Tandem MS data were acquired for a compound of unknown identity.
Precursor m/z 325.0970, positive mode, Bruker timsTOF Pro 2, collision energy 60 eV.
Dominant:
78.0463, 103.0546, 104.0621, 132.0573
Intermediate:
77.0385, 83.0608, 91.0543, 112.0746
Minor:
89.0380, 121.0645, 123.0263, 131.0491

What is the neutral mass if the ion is [M+H]+? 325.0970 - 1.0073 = 324.0897 Da.
Of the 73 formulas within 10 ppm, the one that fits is C13H16N4O4S (+1.5 ppm, RDBE 8).
Identify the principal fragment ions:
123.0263 C7H7S+, loss of C6H10N4O4
121.0645 C8H9O+, loss of C5H8N4O3S
104.0621 C8H8+, loss of C5H9N4O4S
103.0546 C8H7+, loss of C5H10N4O4S
91.0543 C7H7+, loss of C6H10N4O4S
77.0385 C6H5+, loss of C7H12N4O4S; phenyl
Fragment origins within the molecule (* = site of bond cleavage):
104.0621 *c1cc(*)c(C)cc1C
103.0546 *c1cc(*)c(C)cc1C
Identified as c1(C(=O)O)cc(S(=O)(=O)Nc2nnn(C)c2C)c(C)cc1C (molecular formula C13H16N4O4S).
